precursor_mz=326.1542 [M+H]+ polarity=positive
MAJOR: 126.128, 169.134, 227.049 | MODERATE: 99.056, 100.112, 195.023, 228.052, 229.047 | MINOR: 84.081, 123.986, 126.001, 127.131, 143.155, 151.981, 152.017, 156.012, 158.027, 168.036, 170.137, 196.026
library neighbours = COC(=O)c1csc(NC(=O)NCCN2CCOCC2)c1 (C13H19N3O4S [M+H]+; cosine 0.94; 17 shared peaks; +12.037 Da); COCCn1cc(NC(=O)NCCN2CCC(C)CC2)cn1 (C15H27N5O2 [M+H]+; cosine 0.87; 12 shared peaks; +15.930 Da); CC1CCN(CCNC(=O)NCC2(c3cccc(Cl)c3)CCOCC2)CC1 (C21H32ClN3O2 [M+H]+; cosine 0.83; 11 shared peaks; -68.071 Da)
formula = C15H23N3O3S
smiles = c1sc(NC(=O)NCCN2CCC(C)CC2)cc1C(=O)OC
instrument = Bruker timsTOF Pro 2
collision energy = 40 eV
ccs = 183.9
